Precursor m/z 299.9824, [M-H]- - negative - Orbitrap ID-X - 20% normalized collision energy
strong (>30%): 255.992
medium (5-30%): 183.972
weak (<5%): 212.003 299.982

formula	C12H9Cl2NO4
fragments	255.992 C11H8Cl2NO2-, 212.003 C10H8Cl2N-, 183.972 C8H4Cl2N-
rdbe	8
class	Organoheterocyclic compounds > Indoles and derivatives > Indolecarboxylic acids and derivatives
smiles	O=C(O)CCc1c(C(=O)O)[nH]c2cc(Cl)cc(Cl)c12
